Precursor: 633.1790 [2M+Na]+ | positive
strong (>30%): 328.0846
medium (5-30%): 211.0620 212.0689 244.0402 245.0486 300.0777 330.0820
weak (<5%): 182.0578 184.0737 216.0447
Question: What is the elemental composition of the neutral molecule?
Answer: C13H15N5O2S
Question: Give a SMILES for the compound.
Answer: COc1ccccc1N1CCC(Sc2nnnn2C)C1=O
Question: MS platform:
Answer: Bruker timsTOF Pro 2
Question: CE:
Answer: 20/40/60 eV combined
Question: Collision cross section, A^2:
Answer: 233.8
